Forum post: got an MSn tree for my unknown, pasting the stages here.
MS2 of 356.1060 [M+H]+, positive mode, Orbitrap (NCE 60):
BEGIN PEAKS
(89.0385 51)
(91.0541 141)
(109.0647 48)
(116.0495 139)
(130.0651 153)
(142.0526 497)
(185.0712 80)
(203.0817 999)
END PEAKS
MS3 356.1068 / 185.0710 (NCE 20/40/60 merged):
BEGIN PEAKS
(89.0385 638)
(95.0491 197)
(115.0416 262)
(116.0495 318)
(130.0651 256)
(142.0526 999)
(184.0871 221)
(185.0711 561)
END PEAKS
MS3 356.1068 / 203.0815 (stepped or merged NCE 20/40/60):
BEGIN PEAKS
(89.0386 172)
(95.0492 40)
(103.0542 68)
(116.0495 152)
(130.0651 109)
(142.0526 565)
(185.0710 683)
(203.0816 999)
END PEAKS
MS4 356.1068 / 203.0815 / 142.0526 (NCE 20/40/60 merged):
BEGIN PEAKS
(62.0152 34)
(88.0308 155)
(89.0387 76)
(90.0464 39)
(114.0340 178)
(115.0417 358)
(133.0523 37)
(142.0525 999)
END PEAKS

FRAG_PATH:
C18H18N3O3S+, minus C7H9NO2S gives C11H9N2O+
formula: C18H17N3O3S
smiles: S(=O)(=O)(NC(=O)c1cc(C)n(-c2ccccc2)n1)c1ccc(C)cc1
